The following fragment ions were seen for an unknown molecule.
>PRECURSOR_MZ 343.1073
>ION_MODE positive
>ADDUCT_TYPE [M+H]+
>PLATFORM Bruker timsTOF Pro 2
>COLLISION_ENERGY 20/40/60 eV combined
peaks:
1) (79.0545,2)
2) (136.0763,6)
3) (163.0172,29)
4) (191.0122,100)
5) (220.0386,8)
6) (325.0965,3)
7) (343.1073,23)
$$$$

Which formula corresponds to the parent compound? C16H14F4N2O2
Best-matching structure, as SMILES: O=C(NCc1noc2c1CCCC2)c1cc(C(F)(F)F)ccc1F
